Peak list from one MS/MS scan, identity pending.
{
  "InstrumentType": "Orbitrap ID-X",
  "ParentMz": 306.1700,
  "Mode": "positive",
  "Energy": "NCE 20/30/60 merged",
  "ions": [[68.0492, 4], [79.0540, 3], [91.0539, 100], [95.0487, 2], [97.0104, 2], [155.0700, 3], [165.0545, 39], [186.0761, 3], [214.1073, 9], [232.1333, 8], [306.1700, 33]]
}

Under [M+H]+, neutral M equals 306.1700 - 1.0073 = 305.1627 Da.
A 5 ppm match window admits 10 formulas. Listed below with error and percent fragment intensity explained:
C17H23NO4 +0.1 ppm, 97%
C15H25F2NOS +0.8 ppm, 94%
C10H23N7O2S -2.2 ppm, 63%
C11H24N5O3P +3.4 ppm, 68%
C18H24FNS +4.5 ppm, 63%
Checked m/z 232.1333 again - fits C14H18NO2+ under C17H23NO4, nothing fits under C15H25F2NOS.
Since C17H23NO4 explains more fragment intensity than any rival, it was chosen (+0.1 ppm, RDBE 7).
MS2 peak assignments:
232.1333 C14H18NO2+, loss of C3H6O2
214.1073 C10H16NO4+, loss of toluene (C7H8)
165.0545 C9H9O3+, loss of C8H15NO
91.0539 C7H7+, loss of C10H17NO4; benzyl/tropylium
68.0492 C4H6N+, loss of C13H18O4
Putative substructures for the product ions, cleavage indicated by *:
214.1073 *N1C(C(=O)OCC)CCC1C(=O)OCC
91.0539 *Cc1ccccc1
How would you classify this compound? Organic acids and derivatives / Carboxylic acids and derivatives
The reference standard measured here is diethyl (2R,5R)-1-benzylpyrrolidine-2,5-dicarboxylate, C17H23NO4, CCOC(=O)C1CCC(C(=O)OCC)N1Cc1ccccc1.
